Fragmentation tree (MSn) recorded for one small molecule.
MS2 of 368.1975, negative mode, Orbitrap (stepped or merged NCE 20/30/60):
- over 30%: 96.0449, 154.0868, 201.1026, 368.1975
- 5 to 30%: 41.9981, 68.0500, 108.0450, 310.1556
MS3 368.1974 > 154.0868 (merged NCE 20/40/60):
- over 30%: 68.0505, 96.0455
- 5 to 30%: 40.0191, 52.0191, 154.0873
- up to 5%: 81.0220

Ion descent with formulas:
C21H26N3O3- -(C13H14N2O)-> C8H12NO2-
Adduct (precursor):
[M-H]-
Formula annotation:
C21H27N3O3
Structure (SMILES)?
c1[nH]c2c(CC)cccc2c1CC(=O)N1CCC2(CC1)NC(=O)C(CC)O2
